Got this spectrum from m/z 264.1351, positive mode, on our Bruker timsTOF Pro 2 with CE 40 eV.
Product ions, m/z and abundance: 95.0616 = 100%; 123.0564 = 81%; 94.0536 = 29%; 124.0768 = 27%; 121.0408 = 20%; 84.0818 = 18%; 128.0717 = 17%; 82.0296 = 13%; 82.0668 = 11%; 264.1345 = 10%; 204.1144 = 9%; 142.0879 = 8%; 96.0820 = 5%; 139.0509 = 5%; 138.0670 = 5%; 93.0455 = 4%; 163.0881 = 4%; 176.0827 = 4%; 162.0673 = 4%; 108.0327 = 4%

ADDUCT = [M+H]+
FORMULA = C13H17N3O3
PRECURSOR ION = C13H18N3O3+
RDBE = 7
SMILES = C(=O)(c1cnnc(C)c1)N1CCCCC1CC(=O)O
